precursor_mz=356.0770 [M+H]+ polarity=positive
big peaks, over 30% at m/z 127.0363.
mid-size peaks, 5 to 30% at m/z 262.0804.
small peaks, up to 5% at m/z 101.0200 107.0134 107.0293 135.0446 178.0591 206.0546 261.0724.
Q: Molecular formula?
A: C16H15F2NO4S
Q: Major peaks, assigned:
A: 127.0363 C7H5F2+
Q: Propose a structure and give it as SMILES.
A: C(c1ccc(F)c(F)c1)N(C)S(=O)(=O)c1ccc2c(c1)OCCO2
Q: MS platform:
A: Bruker timsTOF Pro 2
Q: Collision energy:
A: 40 eV
Q: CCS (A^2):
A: 175.3
